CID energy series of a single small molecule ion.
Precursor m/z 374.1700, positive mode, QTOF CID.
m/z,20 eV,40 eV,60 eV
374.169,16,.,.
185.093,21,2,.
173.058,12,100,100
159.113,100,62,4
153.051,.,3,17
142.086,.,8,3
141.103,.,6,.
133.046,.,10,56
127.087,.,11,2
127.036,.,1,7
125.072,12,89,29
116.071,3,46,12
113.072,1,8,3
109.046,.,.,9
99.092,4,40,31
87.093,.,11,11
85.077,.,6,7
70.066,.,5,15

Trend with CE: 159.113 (C7H15N2O2+) dominant early, 173.058 (C9H8F3+) dominant late.
Which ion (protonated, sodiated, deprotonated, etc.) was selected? [M+H]+. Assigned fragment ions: 185.093 C8H13N2O3+, 173.058 C9H8F3+, 159.113 C7H15N2O2+, 153.051 C9H7F2+, 127.087 C6H11N2O+, 116.071 C5H10NO2+, 99.092 C5H11N2+, 87.093 C4H11N2+. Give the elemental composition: C17H22F3N3O3. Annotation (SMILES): COCC(=O)N1CCN(C(=O)NCc2ccc(C(F)(F)F)cc2C)CC1.
